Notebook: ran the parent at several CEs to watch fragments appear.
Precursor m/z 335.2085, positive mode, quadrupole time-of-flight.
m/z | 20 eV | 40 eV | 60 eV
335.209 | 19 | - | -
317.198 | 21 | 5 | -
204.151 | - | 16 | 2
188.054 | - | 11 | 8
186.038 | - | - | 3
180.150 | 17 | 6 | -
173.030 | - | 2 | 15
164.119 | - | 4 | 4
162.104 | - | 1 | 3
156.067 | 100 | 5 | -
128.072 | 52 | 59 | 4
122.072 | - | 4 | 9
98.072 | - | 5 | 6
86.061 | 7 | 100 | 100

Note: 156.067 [C7H10NO3+] is the top peak at low CE, replaced by 86.061 [C4H8NO+] once the energy is high.
Question: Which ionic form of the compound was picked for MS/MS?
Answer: [M+H]+
Question: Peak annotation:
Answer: 317.198 C17H25N4O2+; 204.151 C12H18N3+; 180.150 C10H18N3+; 156.067 C7H10NO3+; 128.072 C6H10NO2+; 86.061 C4H8NO+
Question: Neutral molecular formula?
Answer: C17H26N4O3
Question: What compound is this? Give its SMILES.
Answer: CC(=O)N1CCOCC1C(=O)Nc1cc(C)n(C2CCCCC2)n1
